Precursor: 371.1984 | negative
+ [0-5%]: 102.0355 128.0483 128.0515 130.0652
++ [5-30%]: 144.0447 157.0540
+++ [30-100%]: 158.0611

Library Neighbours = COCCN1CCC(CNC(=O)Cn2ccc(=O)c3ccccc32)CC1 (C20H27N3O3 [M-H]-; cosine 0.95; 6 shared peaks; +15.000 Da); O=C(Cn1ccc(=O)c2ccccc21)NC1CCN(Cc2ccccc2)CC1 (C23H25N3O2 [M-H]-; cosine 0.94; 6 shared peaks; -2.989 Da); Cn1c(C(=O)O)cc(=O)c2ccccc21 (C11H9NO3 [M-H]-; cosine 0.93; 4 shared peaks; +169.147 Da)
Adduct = [M+HCOO]-
Neutral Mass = 326.1994
Formula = C20H26N2O2
Fragments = 158.0611 C10H8NO-, 157.0540 C10H7NO-, 144.0447 C9H6NO-
Smiles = O=C(Cn1ccc(=O)c2ccccc21)NCCCC1CCCCC1
Instrument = Bruker timsTOF Pro 2
Collision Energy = 40 eV
Ccs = 193.3
